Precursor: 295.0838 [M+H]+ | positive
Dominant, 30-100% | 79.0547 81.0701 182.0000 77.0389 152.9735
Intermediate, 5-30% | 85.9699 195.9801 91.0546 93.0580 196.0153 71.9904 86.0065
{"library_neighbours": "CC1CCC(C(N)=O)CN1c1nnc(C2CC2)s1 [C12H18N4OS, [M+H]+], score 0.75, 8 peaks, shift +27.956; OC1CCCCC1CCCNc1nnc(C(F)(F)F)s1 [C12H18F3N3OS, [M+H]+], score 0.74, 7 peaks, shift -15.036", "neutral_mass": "294.0762", "candidate_formulas": "C10H13F3N4OS (+1.0 ppm), C8H16ClN6O2P (+1.5 ppm), C7H15ClN8OS (-4.4 ppm), C11H16ClFN2O4 (-5.9 ppm), C12H14N4O3S (-7.3 ppm); 49 CHNOPSFCl formulas within 10 ppm", "formula": "C10H13F3N4OS", "fragments": "196.0153 C5H5F3N3S+, 182.0000 C4H3F3N3S+, 152.9735 C3F3N2S+, 91.0546 C7H7+, 81.0701 C6H9+, 79.0547 C6H7+, 77.0389 C6H5+", "rdbe": "5", "groups": "amide; piperidine; trifluoromethyl", "smiles": "CC1CCC(C(N)=O)CN1c1nnc(C(F)(F)F)s1", "instrument": "Bruker timsTOF Pro 2", "collision_energy": "60 eV", "ccs": "155.5"}
